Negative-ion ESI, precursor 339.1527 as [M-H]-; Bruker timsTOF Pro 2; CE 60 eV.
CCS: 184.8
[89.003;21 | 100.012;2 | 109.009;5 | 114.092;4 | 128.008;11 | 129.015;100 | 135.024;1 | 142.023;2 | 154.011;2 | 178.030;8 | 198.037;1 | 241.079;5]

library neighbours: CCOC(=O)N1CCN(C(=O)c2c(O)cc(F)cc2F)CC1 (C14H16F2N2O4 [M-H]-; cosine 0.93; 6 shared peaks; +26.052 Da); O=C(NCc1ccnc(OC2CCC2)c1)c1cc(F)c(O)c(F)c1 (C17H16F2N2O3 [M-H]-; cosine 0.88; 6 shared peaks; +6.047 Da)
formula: C17H22F2N2O3
smiles: CC(C)CCC(=O)N1CCN(C(=O)c2c(O)cc(F)cc2F)CC1
